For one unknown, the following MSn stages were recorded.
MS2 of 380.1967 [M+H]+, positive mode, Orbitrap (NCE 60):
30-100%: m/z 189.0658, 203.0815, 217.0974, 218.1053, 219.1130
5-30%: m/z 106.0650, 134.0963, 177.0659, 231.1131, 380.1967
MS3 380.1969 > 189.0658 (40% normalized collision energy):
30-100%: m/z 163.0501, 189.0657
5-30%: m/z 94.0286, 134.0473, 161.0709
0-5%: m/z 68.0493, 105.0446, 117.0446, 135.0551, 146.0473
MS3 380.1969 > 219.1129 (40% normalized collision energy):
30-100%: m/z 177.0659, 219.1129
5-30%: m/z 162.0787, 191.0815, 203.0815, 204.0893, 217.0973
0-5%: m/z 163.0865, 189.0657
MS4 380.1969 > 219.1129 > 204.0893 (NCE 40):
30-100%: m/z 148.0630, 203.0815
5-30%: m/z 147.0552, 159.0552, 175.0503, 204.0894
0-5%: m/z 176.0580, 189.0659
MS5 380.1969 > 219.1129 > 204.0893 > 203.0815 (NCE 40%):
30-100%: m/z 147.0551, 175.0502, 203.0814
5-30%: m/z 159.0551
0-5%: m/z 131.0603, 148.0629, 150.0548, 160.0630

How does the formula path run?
C22H26N3O3+ -(C12H17NO)-> C10H9N2O2+
C22H26N3O3+ -(C10H11NO)-> C12H15N2O2+ -(CH3)-> C11H12N2O2+ -(H)-> C11H11N2O2+
formula: C22H25N3O3
smiles: c12cc3nc(C(C)C)n(CC(=O)Nc4ccc(CC)cc4)c3cc1OCCO2
